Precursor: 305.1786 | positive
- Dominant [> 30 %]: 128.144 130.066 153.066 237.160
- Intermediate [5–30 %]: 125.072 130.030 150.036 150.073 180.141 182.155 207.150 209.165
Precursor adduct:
[M+H]+
State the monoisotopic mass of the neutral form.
304.1711
Formula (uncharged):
C13H22F2N4O2
Main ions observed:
128.144 C8H18N+
Write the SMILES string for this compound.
CCC(CC)CN(CC)C(=O)c1cn(C(F)(F)CO)nn1
Compound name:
1-(1,1-difluoro-2-hydroxyethyl)-N-ethyl-N-(2-ethylbutyl)-1H-1,2,3-triazole-4-carboxamide
MS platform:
Bruker timsTOF Pro 2
Collision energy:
20 eV
CCS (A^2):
168.4
